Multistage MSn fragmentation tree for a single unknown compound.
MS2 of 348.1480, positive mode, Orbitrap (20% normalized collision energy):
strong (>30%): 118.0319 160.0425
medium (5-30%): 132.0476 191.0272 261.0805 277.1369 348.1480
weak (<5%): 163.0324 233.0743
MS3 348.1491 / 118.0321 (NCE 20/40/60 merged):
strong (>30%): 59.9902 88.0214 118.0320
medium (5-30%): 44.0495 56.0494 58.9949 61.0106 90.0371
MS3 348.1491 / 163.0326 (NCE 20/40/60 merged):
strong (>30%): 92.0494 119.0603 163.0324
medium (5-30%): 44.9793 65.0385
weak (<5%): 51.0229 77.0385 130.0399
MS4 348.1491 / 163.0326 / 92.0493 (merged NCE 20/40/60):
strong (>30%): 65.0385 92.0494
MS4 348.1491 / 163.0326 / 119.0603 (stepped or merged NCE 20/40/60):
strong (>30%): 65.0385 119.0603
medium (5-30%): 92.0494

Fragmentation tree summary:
C16H22N5O2S+, minus C12H14N4O gives C4H8NOS+
1. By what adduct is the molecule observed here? [M+H]+
2. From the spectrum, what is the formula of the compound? C16H21N5O2S
3. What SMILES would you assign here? n1nnn(-c2ccc(C(C)C)cc2)c1SCC(=O)N1CCOCC1
